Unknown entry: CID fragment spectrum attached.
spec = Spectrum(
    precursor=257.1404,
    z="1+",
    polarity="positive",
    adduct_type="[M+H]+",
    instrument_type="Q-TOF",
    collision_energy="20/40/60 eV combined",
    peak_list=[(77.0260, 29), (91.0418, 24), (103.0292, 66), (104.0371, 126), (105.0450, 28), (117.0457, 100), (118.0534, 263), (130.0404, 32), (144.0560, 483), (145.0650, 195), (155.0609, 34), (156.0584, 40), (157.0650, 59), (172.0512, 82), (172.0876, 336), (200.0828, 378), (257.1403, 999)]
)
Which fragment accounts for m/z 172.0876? C10H10N3+
Precursor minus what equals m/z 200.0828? C3H7N
Which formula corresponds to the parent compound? C14H16N4O
Degree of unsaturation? 9
Structure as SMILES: N#Cc1ccc(N2CCCC2C(=O)NC2CC2)cn1
Common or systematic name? 1-(6-cyanopyridin-3-yl)-N-cyclopropylpyrrolidine-2-carboxamide
